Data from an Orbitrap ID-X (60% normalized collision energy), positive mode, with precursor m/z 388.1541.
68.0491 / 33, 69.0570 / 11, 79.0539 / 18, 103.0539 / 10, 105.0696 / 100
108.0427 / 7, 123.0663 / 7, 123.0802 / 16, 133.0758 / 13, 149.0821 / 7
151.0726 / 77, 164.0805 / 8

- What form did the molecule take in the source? [M+H]+
- Which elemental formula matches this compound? C17H21N7O2S
- Neutral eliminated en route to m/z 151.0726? C12H15NO2S
- Structure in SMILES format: Cc1ccc(S(=O)(=O)N2CCN(c3ncnc4c3nnn4C)CC2)c(C)c1
